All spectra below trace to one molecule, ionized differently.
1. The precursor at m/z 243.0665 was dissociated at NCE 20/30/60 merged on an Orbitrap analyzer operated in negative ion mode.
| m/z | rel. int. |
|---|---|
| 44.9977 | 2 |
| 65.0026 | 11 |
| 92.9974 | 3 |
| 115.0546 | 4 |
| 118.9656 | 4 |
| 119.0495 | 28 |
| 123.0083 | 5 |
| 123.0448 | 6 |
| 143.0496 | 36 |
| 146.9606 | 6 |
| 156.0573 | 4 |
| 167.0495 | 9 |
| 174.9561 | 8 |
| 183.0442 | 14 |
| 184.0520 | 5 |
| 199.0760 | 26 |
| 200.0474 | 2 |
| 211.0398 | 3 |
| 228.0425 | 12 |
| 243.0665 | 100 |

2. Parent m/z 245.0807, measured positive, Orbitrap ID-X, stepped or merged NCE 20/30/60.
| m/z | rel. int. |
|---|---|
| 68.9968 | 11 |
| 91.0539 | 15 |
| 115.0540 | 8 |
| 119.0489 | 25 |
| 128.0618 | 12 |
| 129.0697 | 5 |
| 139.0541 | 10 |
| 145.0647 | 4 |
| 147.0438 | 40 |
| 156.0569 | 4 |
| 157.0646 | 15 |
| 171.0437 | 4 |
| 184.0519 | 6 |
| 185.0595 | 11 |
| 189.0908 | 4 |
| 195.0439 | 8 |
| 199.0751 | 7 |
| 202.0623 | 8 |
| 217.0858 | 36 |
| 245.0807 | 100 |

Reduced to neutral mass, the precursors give 244.0738 from 243.0665 as [M-H]-, 244.0734 from 245.0807 as [M+H]+.
1. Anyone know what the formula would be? C14H12O4
2. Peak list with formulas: from the [M-H]- precursor, 228.0425 C13H8O4-, 199.0760 C13H11O2-, 183.0442 C12H7O2-, 119.0495 C8H7O-, 65.0026 C4HO-
3. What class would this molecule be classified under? Phenylpropanoids and polyketides / Kavalactones
4. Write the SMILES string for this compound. COc1cc(C=Cc2ccc(O)cc2)oc(=O)c1
5. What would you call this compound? 6-[2-(4-Hydroxyphenyl)ethenyl]-4-methoxypyran-2-one
